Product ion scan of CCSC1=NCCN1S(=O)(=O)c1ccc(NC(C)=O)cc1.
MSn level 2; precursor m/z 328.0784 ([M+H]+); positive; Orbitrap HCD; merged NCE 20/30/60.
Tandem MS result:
| mass | Height | assignment |
| --- | --- | --- |
| 131.0639 | 999 | C5H11N2S+ |
| 65.0383 | 752 |  |
| 328.0792 | 751 | C13H18N3O3S2+ |
| 198.0224 | 745 | C8H8NO3S+ |
| 134.0601 | 417 | C8H8NO+ |
| 108.0443 | 369 |  |
| 93.0333 | 297 |  |
| 103.0323 | 199 | C3H7N2S+ |
